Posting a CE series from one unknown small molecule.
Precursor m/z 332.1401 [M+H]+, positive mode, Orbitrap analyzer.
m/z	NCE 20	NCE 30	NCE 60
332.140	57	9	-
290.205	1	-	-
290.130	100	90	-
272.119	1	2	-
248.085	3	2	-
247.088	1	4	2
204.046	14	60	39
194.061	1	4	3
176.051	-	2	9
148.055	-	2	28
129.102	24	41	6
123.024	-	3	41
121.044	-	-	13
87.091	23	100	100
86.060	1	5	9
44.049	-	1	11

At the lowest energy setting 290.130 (C15H17FN3O2+) is the base peak; at the highest, 87.091 (C4H11N2+) is.
1. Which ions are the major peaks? 290.130 C15H17FN3O2+, 204.046 C11H7FNO2+, 148.055 C9H7FN+, 129.102 C6H13N2O+, 87.091 C4H11N2+, 44.049 C2H6N+
2. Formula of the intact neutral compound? C17H18FN3O3
3. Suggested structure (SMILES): c1(-c2cc(CC(=O)N3CCN(C(C)=O)CC3)no2)ccc(F)cc1
